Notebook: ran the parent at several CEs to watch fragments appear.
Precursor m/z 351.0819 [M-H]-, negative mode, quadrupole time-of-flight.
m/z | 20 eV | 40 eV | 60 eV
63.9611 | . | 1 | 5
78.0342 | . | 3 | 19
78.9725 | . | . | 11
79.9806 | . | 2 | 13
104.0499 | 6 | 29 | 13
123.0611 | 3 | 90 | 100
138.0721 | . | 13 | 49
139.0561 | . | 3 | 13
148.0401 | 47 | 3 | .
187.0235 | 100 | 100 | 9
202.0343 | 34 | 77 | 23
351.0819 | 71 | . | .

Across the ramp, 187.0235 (C8H8FO2S-) is the base peak at the low end and 123.0611 (C8H8F-) at the high end.
Give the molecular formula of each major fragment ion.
202.0343 C8H9FNO2S-; 187.0235 C8H8FO2S-; 148.0401 C8H6NO2-; 123.0611 C8H8F-; 104.0499 C7H6N-; 79.9806 H2NO2S-; 78.9725 HNO2S-; 78.0342 C5H4N-
Identify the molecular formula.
C16H17FN2O4S
Canonical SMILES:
Cc1cc(S(=O)(=O)NC(Cc2ccncc2)C(=O)O)cc(C)c1F
